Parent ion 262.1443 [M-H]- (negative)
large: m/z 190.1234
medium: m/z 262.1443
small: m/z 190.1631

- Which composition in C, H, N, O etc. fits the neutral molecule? C15H21NO3
- Write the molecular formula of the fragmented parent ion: C15H20NO3-
- Report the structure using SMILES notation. CCc1ccc(C(=O)N(CCC(=O)O)C(C)C)cc1
- Instrument: Orbitrap ID-X
- CE: stepped or merged NCE 20/30/60
